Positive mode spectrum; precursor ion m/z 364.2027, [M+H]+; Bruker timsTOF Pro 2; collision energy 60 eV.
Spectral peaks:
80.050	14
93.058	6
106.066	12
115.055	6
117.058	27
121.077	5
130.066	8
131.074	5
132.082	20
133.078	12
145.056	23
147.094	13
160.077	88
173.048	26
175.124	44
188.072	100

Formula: C22H25N3O2
Smiles: CC1(C)C(=O)Nc2ccc(C(=O)N3CCCCCC3c3ccncc3)cc21
